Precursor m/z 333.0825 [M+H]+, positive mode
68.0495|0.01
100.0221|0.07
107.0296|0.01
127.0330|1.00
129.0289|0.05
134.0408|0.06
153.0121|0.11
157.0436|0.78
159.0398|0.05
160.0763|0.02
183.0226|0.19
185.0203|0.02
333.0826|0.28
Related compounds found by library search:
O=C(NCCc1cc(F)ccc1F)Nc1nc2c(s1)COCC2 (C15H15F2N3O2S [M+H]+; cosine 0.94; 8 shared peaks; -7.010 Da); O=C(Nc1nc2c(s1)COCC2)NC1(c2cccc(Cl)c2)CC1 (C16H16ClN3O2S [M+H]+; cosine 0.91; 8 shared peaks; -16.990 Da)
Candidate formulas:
C10H16F3N2O5P (+1.0 ppm), C15H13FN4O2S (+2.7 ppm), C9H14Cl2N10 (-8.3 ppm); 90 CHNOPSFCl formulas within 10 ppm
Neutral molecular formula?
C15H13FN4O2S
Top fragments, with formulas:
153.0121 C6H5N2OS+, 134.0408 C8H5FN+, 127.0330 C5H7N2S+
Assigned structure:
N#Cc1ccc(F)c(CNC(=O)Nc2nc3c(s2)COCC3)c1
Instrument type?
Bruker timsTOF Pro 2
CE:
20/40/60 eV combined
Collision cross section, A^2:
183.9
